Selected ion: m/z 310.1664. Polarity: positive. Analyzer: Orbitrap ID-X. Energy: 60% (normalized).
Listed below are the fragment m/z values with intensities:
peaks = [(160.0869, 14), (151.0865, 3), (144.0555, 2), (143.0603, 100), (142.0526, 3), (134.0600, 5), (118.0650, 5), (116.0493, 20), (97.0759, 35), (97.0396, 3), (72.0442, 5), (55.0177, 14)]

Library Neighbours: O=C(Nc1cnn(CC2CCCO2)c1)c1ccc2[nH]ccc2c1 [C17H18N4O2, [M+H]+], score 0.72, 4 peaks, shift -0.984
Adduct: [M+H]+
Formula: C17H19N5O
Smiles: c1cccc2c(C=NNC(=O)CCn3nc(C)cc3C)c[nH]c12
